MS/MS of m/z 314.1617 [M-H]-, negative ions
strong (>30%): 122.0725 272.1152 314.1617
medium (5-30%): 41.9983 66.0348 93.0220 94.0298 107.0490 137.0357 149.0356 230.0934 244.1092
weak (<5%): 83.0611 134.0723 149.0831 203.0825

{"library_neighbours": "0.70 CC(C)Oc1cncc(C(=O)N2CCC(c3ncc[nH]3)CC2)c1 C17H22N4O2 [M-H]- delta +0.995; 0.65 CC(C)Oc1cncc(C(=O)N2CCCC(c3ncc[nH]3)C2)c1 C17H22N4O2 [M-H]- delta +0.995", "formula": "C16H21N5O2", "smiles": "CC(C)n1cnnc1C1CCN(C(=O)c2cncc(O)c2)CC1", "instrument": "Orbitrap ID-X, MSn scans merged into one pseudo-MS2", "collision_energy": "merged NCE 20/40/45/60"}
